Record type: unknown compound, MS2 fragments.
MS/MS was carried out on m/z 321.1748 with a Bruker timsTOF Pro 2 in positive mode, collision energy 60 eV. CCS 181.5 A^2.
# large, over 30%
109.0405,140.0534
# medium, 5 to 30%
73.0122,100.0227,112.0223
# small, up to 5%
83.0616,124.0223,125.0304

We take [M+H]+, so the intact neutral weighs 321.1748 - 1.0073 = 320.1675 Da.
Mass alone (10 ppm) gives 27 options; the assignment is C16H24N4OS, error +1.4 ppm, RDBE 7.
The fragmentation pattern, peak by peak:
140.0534 C7H10NS+, loss of C9H15N3O
109.0405 C5H5N2O+, loss of C11H20N2S
100.0227 C4H6NS+, loss of C12H19N3O
Fragment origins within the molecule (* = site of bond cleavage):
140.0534 *C(C)(C)c1nc(C)cs1
109.0405 *C(=O)c1cc(C)n(*)n1
100.0227 *c1nc(C)cs1
Output: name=1-tert-butyl-5-methyl-N-[2-(4-methyl-1,3-thiazol-2-yl)propan-2-yl]-1H-pyrazole-3-carboxamide; formula=C16H24N4OS; smiles=Cc1csc(C(C)(C)NC(=O)c2cc(C)n(C(C)(C)C)n2)n1
